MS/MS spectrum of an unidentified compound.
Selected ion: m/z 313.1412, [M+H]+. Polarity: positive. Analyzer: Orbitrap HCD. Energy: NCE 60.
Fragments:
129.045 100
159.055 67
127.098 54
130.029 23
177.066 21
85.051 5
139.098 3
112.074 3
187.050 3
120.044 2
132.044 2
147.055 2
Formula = C15H16N6O2
Groups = amide, benzene ring, pyrimidine
Smiles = c1ccc2ncn(CC(=O)Nc3n[nH]c(C(C)C)n3)c(=O)c2c1
